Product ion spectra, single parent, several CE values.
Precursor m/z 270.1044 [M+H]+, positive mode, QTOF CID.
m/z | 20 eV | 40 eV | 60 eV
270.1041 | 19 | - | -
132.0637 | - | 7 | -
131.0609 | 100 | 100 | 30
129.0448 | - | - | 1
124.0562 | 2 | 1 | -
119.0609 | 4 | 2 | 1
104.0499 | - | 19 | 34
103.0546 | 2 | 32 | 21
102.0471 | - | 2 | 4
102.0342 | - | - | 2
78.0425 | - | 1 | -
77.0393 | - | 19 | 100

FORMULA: C15H12FN3O
NAME: N-(4-fluorophenyl)-2-(1H-indazol-1-yl)acetamide
SMILES: C(=O)(Cn1ncc2ccccc21)Nc1ccc(F)cc1
